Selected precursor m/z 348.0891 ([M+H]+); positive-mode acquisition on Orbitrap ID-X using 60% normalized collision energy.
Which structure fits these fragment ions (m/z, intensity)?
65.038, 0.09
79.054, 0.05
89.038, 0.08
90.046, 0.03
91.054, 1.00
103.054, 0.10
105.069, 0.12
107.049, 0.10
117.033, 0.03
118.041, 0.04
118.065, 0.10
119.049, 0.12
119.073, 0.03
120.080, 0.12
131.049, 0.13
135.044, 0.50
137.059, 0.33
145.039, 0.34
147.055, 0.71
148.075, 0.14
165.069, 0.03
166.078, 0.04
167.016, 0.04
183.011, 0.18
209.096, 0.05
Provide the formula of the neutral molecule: C17H17NO5S
SMILES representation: O=C(O)c1cccc(CCNS(=O)(=O)c2ccc3c(c2)CCO3)c1
